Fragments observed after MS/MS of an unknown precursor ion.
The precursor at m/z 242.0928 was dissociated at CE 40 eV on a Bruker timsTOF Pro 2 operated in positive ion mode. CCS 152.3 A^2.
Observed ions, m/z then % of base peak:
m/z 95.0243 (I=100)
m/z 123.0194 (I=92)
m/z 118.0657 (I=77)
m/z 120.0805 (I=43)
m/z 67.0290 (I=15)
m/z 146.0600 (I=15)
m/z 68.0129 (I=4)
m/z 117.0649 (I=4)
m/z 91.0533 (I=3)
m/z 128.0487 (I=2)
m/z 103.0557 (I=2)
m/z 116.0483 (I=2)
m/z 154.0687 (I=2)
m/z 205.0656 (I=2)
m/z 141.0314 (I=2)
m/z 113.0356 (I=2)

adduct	[M+H]+
fragments	146.0600 C9H8NO+, 123.0194 C5H3N2O2+, 120.0805 C8H10N+, 118.0657 C8H8N+, 95.0243 C4H3N2O+, 91.0533 C7H7+, 68.0129 C3H2NO+, 67.0290 C3H3N2+
formula	C13H11N3O2
groups	amide; benzene ring
smiles	O=C(c1ccc(=O)[nH]n1)N1CCc2ccccc21
